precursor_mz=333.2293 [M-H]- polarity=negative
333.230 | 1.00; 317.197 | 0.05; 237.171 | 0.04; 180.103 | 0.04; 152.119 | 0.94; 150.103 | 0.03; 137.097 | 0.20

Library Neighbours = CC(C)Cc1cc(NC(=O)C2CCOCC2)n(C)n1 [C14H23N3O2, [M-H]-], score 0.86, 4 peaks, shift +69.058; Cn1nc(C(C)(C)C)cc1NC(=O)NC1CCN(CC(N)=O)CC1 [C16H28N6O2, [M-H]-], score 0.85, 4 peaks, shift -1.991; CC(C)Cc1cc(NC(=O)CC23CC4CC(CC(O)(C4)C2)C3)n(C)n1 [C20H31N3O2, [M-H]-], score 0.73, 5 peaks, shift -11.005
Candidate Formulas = C18H30N4O2 (-0.9 ppm), C11H27FN10O (+3.7 ppm), C16H35N2O3P (-5.8 ppm); 12 CHNOPSFCl formulas within 10 ppm
Formula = C18H30N4O2
Precursor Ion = C18H29N4O2-
Fragments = 317.197 C17H25N4O2-, 237.171 C12H21N4O-, 180.103 C10H14NO2-, 152.119 C8H14N3-, 137.097 C9H13O-
Smiles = Cn1nc(C(C)(C)C)cc1NC(=O)CN1CCOC2CCCCC21
Name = N-(3-tert-butyl-1-methyl-1H-pyrazol-5-yl)-2-(octahydro-2H-1,4-benzoxazin-4-yl)acetamide
Instrument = Bruker timsTOF Pro 2
Collision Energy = 40 eV
Ccs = 192.6
